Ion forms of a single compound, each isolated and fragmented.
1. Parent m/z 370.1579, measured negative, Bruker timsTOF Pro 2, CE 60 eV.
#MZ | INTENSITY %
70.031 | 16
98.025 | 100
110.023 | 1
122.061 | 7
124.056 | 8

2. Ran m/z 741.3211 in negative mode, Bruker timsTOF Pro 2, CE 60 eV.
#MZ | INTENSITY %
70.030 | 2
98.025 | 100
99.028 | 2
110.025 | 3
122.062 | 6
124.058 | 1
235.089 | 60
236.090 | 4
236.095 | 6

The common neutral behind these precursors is 371.1652 from 370.1579 as [M-H]-, 371.1642 from 741.3211 as [2M-H]-.
1. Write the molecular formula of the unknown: C20H22FN3O3
2. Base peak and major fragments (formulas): from the [2M-H]- precursor, 235.089 C12H12FN2O2-, 110.025 C5H4NO2-, 98.025 C4H4NO2-
3. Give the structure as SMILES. c1(C)cc(C)c(CNC(=O)C2CC(=O)N(c3ccc(C)c(F)c3)C2)c(=O)[nH]1
